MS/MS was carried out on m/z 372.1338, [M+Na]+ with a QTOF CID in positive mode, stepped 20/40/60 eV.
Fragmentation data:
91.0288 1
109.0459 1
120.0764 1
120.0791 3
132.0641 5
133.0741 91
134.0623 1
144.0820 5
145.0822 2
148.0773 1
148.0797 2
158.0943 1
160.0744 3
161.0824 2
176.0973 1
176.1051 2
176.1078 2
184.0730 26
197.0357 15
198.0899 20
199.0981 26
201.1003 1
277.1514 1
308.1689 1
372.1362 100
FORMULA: C17H23N3O3S
SMILES: COc1ccc(C)c2c1N(S(=O)(=O)c1cn(C(C)C)cn1)CCC2
NAME: 8-methoxy-5-methyl-1-{[1-(propan-2-yl)-1H-imidazol-4-yl]sulfonyl}-1,2,3,4-tetrahydroquinoline
